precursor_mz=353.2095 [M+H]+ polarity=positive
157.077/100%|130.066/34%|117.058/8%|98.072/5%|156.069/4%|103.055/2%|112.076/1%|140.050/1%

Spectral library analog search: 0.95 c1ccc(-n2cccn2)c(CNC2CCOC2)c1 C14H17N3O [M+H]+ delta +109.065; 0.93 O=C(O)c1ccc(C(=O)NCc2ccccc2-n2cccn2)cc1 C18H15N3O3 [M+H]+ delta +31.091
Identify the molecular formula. C19H24N6O
Structural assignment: Cn1cnnc1CC1(O)CCCN(Cc2ccnn2-c2ccccc2)C1
Which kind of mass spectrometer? Bruker timsTOF Pro 2
Energy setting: 40 eV
CCS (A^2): 180.5
